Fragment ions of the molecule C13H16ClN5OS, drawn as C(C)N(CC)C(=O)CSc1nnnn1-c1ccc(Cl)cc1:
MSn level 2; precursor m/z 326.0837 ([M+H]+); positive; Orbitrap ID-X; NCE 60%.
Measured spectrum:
42.034 <6>
44.013 <13>
44.049 <7>
46.995 <4>
58.995 <3>
72.044 <62>
72.080 <24>
76.021 <67>
90.037 <2>
100.075 <44>
104.052 <100>
114.091 <3>
146.063 <8>
153.021 <5>
